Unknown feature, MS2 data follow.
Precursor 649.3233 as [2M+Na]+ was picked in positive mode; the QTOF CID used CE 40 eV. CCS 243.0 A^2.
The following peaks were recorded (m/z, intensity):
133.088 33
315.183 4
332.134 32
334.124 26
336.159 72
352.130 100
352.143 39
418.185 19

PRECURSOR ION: C38H46N2NaO6+
FORMULA: C19H23NO3
SMILES: Cc1ccc(OCCNC(=O)CCOc2cccc(C)c2)cc1
NAME: 3-(3-methylphenoxy)-N-[2-(4-methylphenoxy)ethyl]propanamide
